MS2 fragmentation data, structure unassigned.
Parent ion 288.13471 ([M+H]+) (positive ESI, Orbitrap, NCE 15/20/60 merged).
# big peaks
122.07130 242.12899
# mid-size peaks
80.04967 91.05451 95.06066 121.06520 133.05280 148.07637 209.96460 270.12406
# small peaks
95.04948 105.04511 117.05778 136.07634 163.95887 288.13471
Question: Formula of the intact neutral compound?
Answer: C15H17N3O3
Question: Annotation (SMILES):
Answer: COc1cccc(C(O)C(=O)N2CCc3cn[nH]c3C2)c1
